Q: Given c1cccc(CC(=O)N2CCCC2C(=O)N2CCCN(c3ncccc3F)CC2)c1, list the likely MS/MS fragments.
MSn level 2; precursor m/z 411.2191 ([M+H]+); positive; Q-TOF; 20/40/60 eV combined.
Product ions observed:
ABUNDANT, above 30% of base peak: m/z 411.2195 70.0657 188.1074 216.1023
LESS ABUNDANT, 5-30%: m/z 91.0547 196.1249
LOW ABUNDANCE, below 5%: m/z 293.1781 153.0826 139.0670
CCS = 187.7
